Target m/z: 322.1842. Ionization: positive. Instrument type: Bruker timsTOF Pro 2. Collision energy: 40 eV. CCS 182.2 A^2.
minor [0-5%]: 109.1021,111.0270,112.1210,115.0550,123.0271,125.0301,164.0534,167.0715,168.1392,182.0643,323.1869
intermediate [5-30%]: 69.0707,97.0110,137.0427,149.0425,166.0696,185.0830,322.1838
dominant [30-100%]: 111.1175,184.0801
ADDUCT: [M+H]+
FORMULA: C18H27NO2S
SMILES: CC1(C)CCCC(C(=O)N2CC(CO)C(c3ccsc3)C2)C1
